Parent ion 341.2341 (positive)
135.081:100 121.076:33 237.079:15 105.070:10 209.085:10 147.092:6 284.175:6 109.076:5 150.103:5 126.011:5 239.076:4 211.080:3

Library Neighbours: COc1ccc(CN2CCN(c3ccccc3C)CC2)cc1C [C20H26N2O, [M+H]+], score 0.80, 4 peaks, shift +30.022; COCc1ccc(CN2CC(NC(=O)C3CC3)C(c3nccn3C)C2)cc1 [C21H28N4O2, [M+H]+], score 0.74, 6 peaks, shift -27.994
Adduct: [M+H]+
Formula: C20H28N4O
Smiles: COc1ccc(C(C)NCc2ccnc(N3CCN(C)CC3)c2)cc1
Instrument: Bruker timsTOF Pro 2
Collision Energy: 40 eV
Ccs: 180.1
